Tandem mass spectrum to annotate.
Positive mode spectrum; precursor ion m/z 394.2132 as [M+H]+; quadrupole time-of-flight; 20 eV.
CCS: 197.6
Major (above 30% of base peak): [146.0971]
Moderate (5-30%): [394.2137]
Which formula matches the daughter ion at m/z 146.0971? C10H12N+. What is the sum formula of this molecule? C23H27N3O3. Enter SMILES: C1Cc2ccccc2N1C(C)C(=O)Nc1cccc(C(=O)N2CCOCC2)c1C.
